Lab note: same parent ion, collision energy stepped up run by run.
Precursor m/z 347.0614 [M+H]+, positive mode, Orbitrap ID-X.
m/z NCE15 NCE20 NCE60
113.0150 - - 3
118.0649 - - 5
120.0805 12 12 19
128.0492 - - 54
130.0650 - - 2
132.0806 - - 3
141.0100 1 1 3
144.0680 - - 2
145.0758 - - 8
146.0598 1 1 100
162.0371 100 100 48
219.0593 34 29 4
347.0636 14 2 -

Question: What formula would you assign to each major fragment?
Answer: 219.0593 C11H11N2OS+, 162.0371 C9H8NS+, 120.0805 C8H10N+
Question: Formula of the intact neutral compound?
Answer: C17H15ClN2O2S
Question: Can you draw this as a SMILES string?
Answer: c1cccc(OCC(=O)NC(=S)N2CCc3ccccc32)c1Cl
